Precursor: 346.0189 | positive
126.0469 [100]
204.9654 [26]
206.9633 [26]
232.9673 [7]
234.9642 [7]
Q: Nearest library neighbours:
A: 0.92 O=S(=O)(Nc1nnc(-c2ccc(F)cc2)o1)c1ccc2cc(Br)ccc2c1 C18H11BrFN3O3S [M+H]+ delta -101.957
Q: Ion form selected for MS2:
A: [M+H]+
Q: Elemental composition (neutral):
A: C15H12BrN3O2
Q: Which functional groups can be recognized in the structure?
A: amide, benzene ring, aryl bromide
Q: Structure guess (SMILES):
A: c1(C)nc(CNC(=O)c2ccc3cc(Br)ccc3c2)no1
Q: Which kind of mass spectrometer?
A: Bruker timsTOF Pro 2
Q: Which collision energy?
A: 60 eV
Q: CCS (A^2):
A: 173.5
